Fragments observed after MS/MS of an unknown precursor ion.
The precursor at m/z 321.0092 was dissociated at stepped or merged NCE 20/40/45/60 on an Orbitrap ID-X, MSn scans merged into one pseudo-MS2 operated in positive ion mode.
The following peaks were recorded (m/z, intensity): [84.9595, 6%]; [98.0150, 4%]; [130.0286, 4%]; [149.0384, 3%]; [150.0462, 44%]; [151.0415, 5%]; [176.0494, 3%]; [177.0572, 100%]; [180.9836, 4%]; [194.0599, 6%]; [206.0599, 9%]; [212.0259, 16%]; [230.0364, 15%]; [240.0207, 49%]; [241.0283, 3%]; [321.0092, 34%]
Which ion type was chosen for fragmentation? [M+H-H2O]+. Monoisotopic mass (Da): 338.0128. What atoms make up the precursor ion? C14H10ClN2O3S+. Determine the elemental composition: C14H11ClN2O4S. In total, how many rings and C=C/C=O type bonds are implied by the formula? 10. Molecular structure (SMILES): NS(=O)(=O)c1cc(C2(O)NC(=O)c3ccccc32)ccc1Cl. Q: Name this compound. chlorthalidone.
